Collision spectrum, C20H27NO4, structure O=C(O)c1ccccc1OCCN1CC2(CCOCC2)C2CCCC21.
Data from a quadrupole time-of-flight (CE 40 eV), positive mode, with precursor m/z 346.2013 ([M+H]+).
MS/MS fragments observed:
|MZ|int [%]|Annotation|
|---|---|---|
|346.201|12|C20H28NO4+|
|328.192|4|C20H26NO3+|
|208.170|100|C13H22NO+|
|176.071|19|C10H10NO2+|
|149.060|2|C9H9O2+|
|135.118|4|C10H15+|
|121.102|6|C9H13+|
|119.086|5|C9H11+|
|107.086|4|C8H11+|
|105.071|5|C8H9+|
|97.065|2|C6H9O+|
|95.086|4|C7H11+|
|93.070|8|C7H9+|
|91.055|5|C7H7+|
|83.050|4|C5H7O+|
|81.071|3|C6H9+|
|79.055|4|C6H7+|
CCS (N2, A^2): 179.1
